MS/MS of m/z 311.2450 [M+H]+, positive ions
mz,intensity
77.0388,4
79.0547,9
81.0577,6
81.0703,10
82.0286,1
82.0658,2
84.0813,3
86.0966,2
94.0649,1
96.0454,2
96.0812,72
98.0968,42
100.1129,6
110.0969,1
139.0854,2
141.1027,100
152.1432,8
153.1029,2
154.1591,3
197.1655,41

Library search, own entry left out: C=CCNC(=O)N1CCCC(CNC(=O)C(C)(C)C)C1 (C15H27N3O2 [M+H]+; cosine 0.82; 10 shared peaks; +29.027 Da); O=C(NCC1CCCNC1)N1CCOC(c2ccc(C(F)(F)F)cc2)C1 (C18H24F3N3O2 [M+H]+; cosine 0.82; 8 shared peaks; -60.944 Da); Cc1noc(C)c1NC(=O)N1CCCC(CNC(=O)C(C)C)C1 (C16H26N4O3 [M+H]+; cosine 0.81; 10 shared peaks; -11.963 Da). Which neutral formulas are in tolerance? C9H30N10S (+0.5 ppm), C16H30N4O2 (+2.7 ppm), C11H31ClN8 (+5.5 ppm), C11H28F2N8 (-8.9 ppm); 6 CHNOPSFCl formulas within 10 ppm. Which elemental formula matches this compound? C16H30N4O2. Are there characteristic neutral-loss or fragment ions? 84.0813 = tetrahydropyridinium (piperidine type). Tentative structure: O=C1CN(C(=O)NCC2CCCN(CC(C)C)C2)CN1CC. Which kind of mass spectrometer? Bruker timsTOF Pro 2. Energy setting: 60 eV. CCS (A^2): 183.2.
